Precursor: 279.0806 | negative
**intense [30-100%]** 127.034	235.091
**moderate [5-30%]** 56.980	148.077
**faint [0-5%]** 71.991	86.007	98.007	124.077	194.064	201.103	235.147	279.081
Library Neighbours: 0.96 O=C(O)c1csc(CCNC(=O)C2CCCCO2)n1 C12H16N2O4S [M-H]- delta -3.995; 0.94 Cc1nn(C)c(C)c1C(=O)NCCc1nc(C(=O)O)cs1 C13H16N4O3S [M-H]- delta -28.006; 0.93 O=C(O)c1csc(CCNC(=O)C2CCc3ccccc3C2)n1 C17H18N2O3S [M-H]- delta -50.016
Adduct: [M-H]-
Candidate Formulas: C13H16N2O3S (-1.0 ppm), C11H18FO5P (+1.0 ppm), C11H10F2N6O (-1.9 ppm); 16 CHNOPSFCl formulas within 5 ppm
Formula: C13H16N2O3S
Fragments: 235.091 C12H15N2OS-; 194.064 C10H12NOS-; 127.034 C5H7N2S-
Smiles: s1cc(C(=O)O)nc1CCNC(=O)C1CC=CCC1
Instrument: Orbitrap ID-X
Collision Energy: NCE 20
